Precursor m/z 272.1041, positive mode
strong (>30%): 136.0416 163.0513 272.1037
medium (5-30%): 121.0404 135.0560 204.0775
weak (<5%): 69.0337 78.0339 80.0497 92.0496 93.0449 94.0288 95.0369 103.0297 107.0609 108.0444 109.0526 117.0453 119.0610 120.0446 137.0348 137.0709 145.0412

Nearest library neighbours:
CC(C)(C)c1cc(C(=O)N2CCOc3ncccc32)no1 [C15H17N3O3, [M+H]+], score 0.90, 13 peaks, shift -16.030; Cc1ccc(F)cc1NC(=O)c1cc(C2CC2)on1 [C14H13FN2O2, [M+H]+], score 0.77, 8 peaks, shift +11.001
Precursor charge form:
[M+H]+
Formulas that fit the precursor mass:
C11H14FN3O4 (0.0 ppm), C6H15ClFN7O2 (+3.1 ppm), C14H13N3O3 (+4.2 ppm), C8H15F2N3O5 (-4.3 ppm), C9H13F4N3O2 (+9.0 ppm); 25 CHNOPSFCl formulas within 10 ppm
Proposed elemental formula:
C14H13N3O3
Precursor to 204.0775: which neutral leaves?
C4H4O
Equivalents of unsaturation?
10
Enter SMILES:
O=C(c1cc(C2CC2)on1)N1CCOc2ncccc21
Instrument:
Bruker timsTOF Pro 2
Energy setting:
20/40/60 eV combined
